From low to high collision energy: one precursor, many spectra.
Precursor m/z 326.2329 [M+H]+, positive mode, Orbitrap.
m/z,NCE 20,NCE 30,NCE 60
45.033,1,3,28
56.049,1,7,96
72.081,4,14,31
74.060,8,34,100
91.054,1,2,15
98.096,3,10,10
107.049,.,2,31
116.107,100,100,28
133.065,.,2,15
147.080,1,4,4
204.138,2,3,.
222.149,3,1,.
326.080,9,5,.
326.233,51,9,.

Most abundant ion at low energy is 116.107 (C6H14NO+); at high energy it is 74.060 (C3H8NO+).
Fragments	133.065 C9H9O+, 116.107 C6H14NO+, 107.049 C7H7O+, 98.096 C6H12N+, 91.054 C7H7+, 74.060 C3H8NO+, 72.081 C4H10N+, 56.049 C3H6N+
Formula	C18H31NO4
Class	Benzene and substituted derivatives / Benzylethers
Smiles	O(CCOC(C)C)Cc1ccc(OCC(O)CNC(C)C)cc1
Name	Bisoprolol
